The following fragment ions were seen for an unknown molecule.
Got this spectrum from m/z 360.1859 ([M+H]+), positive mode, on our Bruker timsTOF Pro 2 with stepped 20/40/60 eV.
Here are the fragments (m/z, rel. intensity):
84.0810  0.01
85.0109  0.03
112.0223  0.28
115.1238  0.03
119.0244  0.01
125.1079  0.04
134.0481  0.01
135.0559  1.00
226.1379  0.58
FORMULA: C18H25N5OS
GROUPS: tertiary amine; urea; pyridine; pyrrolidine; thiazole
SMILES: Cc1cc(NC(=O)N2CCC(CN(C)Cc3scnc3C)C2)ccn1
